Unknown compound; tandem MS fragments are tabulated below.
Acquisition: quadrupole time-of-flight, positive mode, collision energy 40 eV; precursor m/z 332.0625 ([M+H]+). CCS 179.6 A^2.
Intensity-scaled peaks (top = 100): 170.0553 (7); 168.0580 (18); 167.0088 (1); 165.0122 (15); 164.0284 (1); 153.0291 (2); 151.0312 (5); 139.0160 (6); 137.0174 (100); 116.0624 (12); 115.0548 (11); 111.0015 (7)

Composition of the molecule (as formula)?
C16H14ClN3OS
Enter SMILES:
O=C(Cc1cn2ccsc2n1)NC1(c2cccc(Cl)c2)CC1
